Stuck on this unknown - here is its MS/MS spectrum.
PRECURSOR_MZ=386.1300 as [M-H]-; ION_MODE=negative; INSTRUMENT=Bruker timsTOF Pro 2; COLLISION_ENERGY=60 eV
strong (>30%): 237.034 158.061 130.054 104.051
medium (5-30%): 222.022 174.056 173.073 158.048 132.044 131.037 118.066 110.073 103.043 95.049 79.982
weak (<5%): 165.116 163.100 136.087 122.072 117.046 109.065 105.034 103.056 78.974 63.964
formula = C18H21N5O3S
groups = sulfonamide, benzene ring
smiles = c1(C)nc(-c2ccc(S(=O)(=O)NC3CCc4nc(CC)nn4C3)cc2)co1
